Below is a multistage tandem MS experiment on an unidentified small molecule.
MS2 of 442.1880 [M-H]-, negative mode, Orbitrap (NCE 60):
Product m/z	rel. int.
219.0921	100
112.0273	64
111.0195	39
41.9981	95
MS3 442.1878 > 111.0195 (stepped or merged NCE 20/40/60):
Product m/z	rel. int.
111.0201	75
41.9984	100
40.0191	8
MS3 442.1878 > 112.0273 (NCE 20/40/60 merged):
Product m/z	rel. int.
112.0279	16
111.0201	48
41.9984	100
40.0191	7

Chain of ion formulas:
C25H24N5O3- -(C21H21N3O)-> C4H3N2O2-
Neutral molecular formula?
C25H25N5O3
Which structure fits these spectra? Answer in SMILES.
Cc1ccc2nc(-c3cccnc3)cc(C(=O)N3CCCC3CC3(C)NC(=O)NC3=O)c2c1
